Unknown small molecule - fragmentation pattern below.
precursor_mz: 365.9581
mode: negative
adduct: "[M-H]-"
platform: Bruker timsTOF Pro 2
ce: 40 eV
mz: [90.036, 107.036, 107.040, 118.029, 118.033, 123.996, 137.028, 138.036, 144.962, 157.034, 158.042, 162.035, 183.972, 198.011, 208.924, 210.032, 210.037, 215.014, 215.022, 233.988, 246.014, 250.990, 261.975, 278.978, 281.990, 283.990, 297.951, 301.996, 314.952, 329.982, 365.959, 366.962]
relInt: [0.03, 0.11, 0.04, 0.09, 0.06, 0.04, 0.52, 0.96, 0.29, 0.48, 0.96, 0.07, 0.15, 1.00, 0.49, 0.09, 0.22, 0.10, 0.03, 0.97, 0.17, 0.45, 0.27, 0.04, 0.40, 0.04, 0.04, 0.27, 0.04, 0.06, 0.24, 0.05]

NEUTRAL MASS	366.9648
PRECURSOR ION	C13H8Cl2F2NO3S-
FRAGMENTS	158.042 C7H6F2NO-; 138.036 C7H5FNO-; 137.028 C7H4FNO-
FORMULA	C13H9Cl2F2NO3S
RDBE	8
GROUPS	aniline nitrogen, sulfonamide, benzene ring, aryl chloride
SMILES	O=S(=O)(Nc1ccc(OC(F)F)cc1)c1cc(Cl)ccc1Cl
